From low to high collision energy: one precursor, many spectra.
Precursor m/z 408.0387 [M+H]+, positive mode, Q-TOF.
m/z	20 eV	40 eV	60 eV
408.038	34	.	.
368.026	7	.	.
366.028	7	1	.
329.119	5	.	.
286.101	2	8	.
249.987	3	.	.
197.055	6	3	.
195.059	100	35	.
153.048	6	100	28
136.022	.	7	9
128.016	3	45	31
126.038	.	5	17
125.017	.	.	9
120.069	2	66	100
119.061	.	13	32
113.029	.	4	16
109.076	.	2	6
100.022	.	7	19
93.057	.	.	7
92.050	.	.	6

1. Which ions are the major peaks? 195.059 C9H11N2OS+, 153.048 C7H9N2S+, 100.022 C4H6NS+
2. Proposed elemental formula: C17H18BrN3O2S
3. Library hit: N-{4-[(6-bromo-3,4-dihydro-2H-1,4-benzoxazin-4-yl)methyl]-1,3-thiazol-2-yl}-N-cyclopropylacetamide
4. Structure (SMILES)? CC(=O)N(c1nc(CN2CCOc3ccc(Br)cc32)cs1)C1CC1
